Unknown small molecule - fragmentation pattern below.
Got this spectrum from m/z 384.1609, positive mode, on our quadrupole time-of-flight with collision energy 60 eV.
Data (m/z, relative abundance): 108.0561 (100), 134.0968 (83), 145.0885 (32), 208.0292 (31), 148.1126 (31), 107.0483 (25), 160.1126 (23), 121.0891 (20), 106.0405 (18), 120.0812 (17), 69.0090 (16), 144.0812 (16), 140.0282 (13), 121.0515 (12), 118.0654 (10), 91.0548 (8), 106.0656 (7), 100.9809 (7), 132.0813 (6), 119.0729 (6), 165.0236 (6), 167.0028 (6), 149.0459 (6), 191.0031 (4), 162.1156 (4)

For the [M+H]+ case the neutral comes to 384.1609 - 1.0073 = 383.1536 Da.
Neutral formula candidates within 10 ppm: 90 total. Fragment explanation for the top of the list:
C15H22FN7O2S -0.9 ppm, 100%
C18H21N7OS +2.1 ppm, 100%
C16H26N5O2PS -2.2 ppm, 100%
C17H26ClN5OS -2.7 ppm, 100%
Coverage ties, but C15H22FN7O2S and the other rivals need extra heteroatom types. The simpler C18H21N7OS is right (+2.1 ppm; RDBE 12).
Fragment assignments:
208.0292 C7H6N5OS+, loss of C11H16N2
148.1126 C10H14N+, loss of C8H8N6OS
145.0885 C10H11N+, loss of C8H11N6OS
134.0968 C9H12N+, loss of C9H10N6OS
108.0561 C5H6N3+, loss of C13H16N4OS
Structural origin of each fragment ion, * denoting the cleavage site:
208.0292 *C(=O)Nc1nnc(-c2cn[nH]c2C)s1
148.1126 *c1ccccc1N(C)CC(*)C
145.0885 *c1ccccc1N(C)CC(*)C
134.0968 *Cc1ccccc1N(C)C*
Structure: Cc1[nH]ncc1-c1nnc(NC(=O)N2Cc3ccccc3N(C)CC2C)s1 (C18H21N7OS).
